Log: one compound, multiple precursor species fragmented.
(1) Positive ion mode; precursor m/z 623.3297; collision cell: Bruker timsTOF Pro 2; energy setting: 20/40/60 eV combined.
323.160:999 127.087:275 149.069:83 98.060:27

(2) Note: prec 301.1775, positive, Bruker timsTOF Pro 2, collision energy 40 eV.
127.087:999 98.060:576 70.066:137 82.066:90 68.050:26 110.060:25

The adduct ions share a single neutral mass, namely 300.1702 from 623.3297 as [2M+Na]+, 300.1702 from 301.1775 as [M+H]+.
{"formula": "C15H20N6O", "fragments": "from the [M+H]+ precursor, 127.087 C6H11N2O+; 98.060 C5H8NO+; 82.066 C5H8N+; 70.066 C4H8N+", "smiles": "Cc1cccc(C)c1-n1nnnc1CN1CCC(C(N)=O)C1", "name": "1-{[1-(2,6-dimethylphenyl)-1H-1,2,3,4-tetrazol-5-yl]methyl}pyrrolidine-3-carboxamide"}
